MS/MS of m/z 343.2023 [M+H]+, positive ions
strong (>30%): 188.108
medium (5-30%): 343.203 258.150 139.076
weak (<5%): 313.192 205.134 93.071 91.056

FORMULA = C20H26N2O3
FRAGMENTS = 258.150 C16H20NO2+, 188.108 C12H14NO+, 139.076 C8H11O2+
SMILES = O=C(NCc1ccc(CN2CCCC2=O)cc1)C1CC12CCOCC2
INSTRUMENT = Bruker timsTOF Pro 2
COLLISION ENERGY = 20 eV
CCS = 174.3
